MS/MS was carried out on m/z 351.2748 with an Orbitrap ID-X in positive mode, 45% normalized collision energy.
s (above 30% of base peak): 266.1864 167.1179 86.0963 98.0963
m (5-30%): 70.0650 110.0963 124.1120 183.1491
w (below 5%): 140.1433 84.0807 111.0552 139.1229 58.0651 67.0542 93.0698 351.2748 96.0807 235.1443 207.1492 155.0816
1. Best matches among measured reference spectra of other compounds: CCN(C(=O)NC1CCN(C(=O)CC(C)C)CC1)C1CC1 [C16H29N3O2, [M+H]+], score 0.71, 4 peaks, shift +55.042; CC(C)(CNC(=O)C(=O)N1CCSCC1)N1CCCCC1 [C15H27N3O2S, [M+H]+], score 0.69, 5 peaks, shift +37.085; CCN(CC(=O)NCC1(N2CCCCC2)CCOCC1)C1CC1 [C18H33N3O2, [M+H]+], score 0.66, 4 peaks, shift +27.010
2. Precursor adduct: [M+H]+
3. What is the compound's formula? C19H34N4O2
4. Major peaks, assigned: 266.1864 C14H24N3O2+, 167.1179 C9H15N2O+, 98.0963 C6H12N+, 86.0963 C5H12N+, 70.0650 C4H8N+
5. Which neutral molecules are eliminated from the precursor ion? C5H11N (piperidine) to 266.1864
6. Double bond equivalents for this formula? 5
7. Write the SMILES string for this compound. CN1C2CCC1CN(C(=O)C(=O)NCC(C)(C)N1CCCCC1)CC2
